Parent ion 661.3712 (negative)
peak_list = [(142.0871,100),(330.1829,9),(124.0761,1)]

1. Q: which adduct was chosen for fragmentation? [2M-H]-
2. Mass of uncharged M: 331.1896
3. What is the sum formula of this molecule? C18H25N3O3
4. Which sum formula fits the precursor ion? C36H49N6O6-
5. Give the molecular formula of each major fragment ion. 330.1829 C18H24N3O3-, 142.0871 C7H12NO2-
6. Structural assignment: O=C(NC1CCC(C(=O)O)CC1)NC(c1ccccn1)C1CCC1
7. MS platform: Bruker timsTOF Pro 2
8. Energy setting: 60 eV
9. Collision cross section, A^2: 269.2
